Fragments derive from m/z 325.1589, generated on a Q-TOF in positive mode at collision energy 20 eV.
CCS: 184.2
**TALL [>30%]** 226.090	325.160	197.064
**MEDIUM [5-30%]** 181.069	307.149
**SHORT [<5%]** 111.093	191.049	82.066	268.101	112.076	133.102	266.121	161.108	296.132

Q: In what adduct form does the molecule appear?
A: [M+H]+
Q: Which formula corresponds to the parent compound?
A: C16H24N2O3S
Q: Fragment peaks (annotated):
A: 307.149 C16H23N2O2S+, 226.090 C11H16NO2S+, 197.064 C10H13O2S+, 181.069 C10H13OS+, 111.093 C6H11N2+
Q: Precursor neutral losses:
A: H2O (water) to 307.149
Q: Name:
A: 3-(4-tert-butylbenzenesulfonamido)-N-(prop-2-en-1-yl)propanamide
Q: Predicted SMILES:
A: C=CCNC(=O)CCNS(=O)(=O)c1ccc(C(C)(C)C)cc1
